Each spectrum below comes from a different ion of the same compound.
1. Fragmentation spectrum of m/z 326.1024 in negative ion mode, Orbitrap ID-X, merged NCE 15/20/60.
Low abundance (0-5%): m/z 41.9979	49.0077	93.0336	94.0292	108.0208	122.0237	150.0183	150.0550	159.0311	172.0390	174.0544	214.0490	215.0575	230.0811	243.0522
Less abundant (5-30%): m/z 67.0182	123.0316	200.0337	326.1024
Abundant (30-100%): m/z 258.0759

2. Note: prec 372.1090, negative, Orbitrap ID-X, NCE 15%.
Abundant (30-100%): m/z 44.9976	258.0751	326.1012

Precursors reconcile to 327.1097 from 326.1024 as [M-H]-; 327.1108 from 372.1090 as [M+HCOO]-.
formula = C18H17NO5
fragments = from the [M-H]- precursor, 258.0759 C14H12NO4-; 230.0811 C13H12NO3-; 200.0337 C11H6NO3-; 123.0316 C6H5NO2-; 67.0182 C4H3O-
smiles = COc1ccc(C(=O)NCC(O)(c2ccoc2)c2ccco2)cc1
